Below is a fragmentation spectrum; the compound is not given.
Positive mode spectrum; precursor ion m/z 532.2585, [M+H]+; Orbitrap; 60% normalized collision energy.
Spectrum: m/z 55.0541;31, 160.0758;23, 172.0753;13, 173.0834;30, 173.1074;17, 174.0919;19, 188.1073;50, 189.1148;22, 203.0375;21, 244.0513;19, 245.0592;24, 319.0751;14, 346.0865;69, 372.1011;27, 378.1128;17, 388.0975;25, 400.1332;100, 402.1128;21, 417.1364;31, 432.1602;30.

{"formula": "C29H34ClN7O", "smiles": "C1(N2CCN(C)CC2)CCN(c2ccc(Nc3ncc(Cl)c(-c4c[nH]c5ccccc45)n3)c(OC)c2)CC1", "name": "HG-14-10-04"}
